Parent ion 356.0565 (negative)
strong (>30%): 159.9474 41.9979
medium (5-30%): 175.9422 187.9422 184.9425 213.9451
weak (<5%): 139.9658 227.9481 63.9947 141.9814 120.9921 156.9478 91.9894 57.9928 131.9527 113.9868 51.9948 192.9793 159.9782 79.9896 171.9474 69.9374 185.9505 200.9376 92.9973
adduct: [M-H]-
formula: C15H17Cl2N3O3
precursor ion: C15H16Cl2N3O3-
fragments: 213.9451 C8H2Cl2NO2-, 184.9425 C7HCl2NO-, 41.9979 CNO-
diagnostic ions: 41.9979 = cyanate
smiles: CCCCOc1c(Cl)cc(C(=O)Nc2nonc2CC)cc1Cl
name: 4-butoxy-3,5-dichloro-N-(4-ethyl-1,2,5-oxadiazol-3-yl)benzamide
instrument: Orbitrap ID-X
collision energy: NCE 60%
